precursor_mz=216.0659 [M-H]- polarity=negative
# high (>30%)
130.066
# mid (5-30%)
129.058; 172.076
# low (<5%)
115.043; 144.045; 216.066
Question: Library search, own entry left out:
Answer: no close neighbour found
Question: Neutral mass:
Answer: 217.0739
Question: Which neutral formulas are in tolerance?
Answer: C6H12N5O2P (+1.5 ppm), C10H13F2NS (-2.3 ppm), C7H11F4NO2 (+2.7 ppm), C12H11NO3 (-3.3 ppm); 5 CHNOPSFCl formulas within 5 ppm
Question: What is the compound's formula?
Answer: C12H11NO3
Question: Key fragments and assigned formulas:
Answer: 172.076 C11H10NO-, 130.066 C9H8N-, 129.058 C9H7N-
Question: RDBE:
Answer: 8
Question: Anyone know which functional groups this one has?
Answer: carboxylic acid, benzene ring
Question: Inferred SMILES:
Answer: c1(-c2noc(C)c2C(=O)O)ccccc1C
Question: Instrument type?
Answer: Orbitrap ID-X, MSn scans merged into one pseudo-MS2
Question: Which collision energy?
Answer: merged NCE 15/20/40/60
